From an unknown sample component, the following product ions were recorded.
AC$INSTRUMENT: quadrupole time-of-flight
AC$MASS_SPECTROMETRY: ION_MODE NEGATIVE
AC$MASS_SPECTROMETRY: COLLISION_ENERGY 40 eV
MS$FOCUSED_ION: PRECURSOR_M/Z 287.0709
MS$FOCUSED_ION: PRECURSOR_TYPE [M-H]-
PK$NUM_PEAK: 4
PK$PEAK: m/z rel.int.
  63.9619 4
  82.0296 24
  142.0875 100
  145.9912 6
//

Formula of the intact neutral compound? C11H16N2O5S
Compound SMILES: CC1CCCN(S(=O)(=O)Cc2ccon2)C1C(=O)O
